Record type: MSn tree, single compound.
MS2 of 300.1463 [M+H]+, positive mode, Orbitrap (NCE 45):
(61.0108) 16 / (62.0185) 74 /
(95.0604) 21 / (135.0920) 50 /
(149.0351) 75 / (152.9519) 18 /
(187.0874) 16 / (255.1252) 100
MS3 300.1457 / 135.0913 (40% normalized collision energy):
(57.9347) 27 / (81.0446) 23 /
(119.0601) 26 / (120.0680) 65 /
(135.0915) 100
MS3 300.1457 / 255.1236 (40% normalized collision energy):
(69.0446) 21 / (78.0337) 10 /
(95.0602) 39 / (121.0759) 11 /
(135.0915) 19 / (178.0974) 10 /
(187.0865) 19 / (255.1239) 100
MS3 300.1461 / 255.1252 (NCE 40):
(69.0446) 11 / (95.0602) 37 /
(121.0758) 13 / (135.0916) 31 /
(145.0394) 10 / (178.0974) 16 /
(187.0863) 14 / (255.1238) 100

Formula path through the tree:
C15H18N5O2+, minus C7H7N3O2 gives C8H11N2+
C15H18N5O2+, minus CH3NO gives C14H15N4O+
C15H18N5O2+, minus CH3NO gives C14H15N4O+
formula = C15H17N5O2
smiles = c1cc(C(=O)N2CCCC(c3ncc[nH]3)C2)cnc1C(N)=O
name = 5-[3-(1H-imidazol-2-yl)piperidine-1-carbonyl]pyridine-2-carboxamide
